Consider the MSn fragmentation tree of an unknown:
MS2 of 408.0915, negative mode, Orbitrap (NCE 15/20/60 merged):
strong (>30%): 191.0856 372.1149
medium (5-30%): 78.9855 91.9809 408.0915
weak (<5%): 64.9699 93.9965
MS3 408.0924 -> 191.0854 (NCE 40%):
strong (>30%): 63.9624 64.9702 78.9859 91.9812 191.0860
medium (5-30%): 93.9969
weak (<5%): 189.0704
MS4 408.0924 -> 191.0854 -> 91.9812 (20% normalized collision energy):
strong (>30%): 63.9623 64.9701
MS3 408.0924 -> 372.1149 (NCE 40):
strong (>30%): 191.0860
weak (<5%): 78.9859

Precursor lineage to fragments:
C16H24Cl2N3O3S- -(C9H9Cl2NO)-> C7H15N2O2S- -(C6H13N)-> CH2NO2S-
C16H24Cl2N3O3S- -(ClH)-> C16H23ClN3O3S-
{"adduct": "[M+Cl]-", "formula": "C16H24ClN3O3S", "smiles": "CS(=O)(=O)NCC1CCCCN1C(=O)NCCc1ccc(Cl)cc1"}
